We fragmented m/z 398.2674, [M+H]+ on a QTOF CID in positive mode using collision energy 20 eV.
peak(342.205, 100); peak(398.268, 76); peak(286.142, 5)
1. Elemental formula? C21H31N7O
2. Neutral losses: C4H8 (butene) to 342.205
3. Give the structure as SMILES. Cc1nn(C(C)(C)C)c2nc(C(C)C)cc(C(=O)Nc3ncnn3C(C)(C)C)c12
